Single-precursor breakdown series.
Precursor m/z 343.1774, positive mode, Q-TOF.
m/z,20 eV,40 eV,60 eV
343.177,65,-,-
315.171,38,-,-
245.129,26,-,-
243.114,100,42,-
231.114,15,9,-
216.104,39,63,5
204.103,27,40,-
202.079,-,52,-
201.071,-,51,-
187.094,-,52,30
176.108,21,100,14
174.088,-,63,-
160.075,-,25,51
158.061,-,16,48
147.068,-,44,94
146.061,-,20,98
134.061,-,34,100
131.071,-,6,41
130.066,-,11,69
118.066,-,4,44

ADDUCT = [M+H]+
FRAGMENTS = 176.108 C11H14NO+; 160.075 C10H10NO+; 158.061 C10H8NO+; 147.068 C7H7N4+; 146.061 C9H8NO+; 134.061 C8H8NO+; 130.066 C9H8N+; 118.066 C8H8N+
FORMULA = C18H22N4O3
SMILES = C1C(C)Oc2ccc(C)cc2N1C(=O)c1cn(CC2(C)COC2)nn1
